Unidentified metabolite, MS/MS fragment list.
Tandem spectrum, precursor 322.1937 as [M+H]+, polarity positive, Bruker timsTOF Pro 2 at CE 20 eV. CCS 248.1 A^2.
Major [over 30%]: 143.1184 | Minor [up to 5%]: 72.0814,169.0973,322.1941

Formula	C17H24FN3O2
Groups	lactam, urea, benzene ring, aryl fluoride
Smiles	Cc1cc(F)ccc1CCNC(=O)NC1CCN(C(C)C)C1=O
Name	1-[2-(4-fluoro-2-methylphenyl)ethyl]-3-[2-oxo-1-(propan-2-yl)pyrrolidin-3-yl]urea
